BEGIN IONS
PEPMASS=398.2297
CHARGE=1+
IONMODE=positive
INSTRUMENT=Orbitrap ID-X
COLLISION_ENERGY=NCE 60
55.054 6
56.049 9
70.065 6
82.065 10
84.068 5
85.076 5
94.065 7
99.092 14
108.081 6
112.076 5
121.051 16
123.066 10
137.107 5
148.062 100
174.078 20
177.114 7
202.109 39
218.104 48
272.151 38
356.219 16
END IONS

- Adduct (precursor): [M+H]+
- Formula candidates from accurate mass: C16H32FN3O7 (0.0 ppm), C20H27N7O2 (-0.5 ppm), C25H29F2NO (+1.8 ppm), C15H27F4N7O (+2.8 ppm), C13H32FN9S2 (+4.6 ppm); 27 CHNOPSFCl formulas within 5 ppm
- Suggest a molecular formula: C20H27N7O2
- Fragment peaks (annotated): 272.151 C14H18N5O+, 218.104 C10H12N5O+, 202.109 C10H12N5+, 174.078 C8H8N5+, 148.062 C6H6N5+
- Annotation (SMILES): CC(=O)N1CCN(CC#CCOC2CCN(c3ccc4nncn4n3)CC2)CC1
